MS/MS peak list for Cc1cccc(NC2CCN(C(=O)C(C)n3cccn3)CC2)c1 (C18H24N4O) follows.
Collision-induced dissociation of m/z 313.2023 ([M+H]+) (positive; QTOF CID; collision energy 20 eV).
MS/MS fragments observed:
#mass/charge	I(rel)
82.0651	4
84.0808	11
95.0608	14
108.0811	3
110.0968	3
138.0918	4
152.0823	9
194.1295	4
206.1293	80
230.1295	28
245.1642	2
295.1920	4
313.2027	100
Ion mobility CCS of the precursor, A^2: 173.1
